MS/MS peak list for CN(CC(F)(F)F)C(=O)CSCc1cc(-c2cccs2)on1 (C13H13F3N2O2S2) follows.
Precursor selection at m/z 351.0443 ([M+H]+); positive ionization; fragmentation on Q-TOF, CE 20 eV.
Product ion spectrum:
**high (> 30 %)** 210.0049 237.9996 [C10H8NO2S2+]
**mid (5–30 %)** 212.0006 239.9957 351.0448 [C13H14F3N2O2S2+]
**low (≤ 5 %)** 97.0112 126.0531 [C4H7F3N+] 136.0223 154.9987 165.0250 195.9889 [C8H6NOS2+] 200.0352 [C6H9F3NOS+]
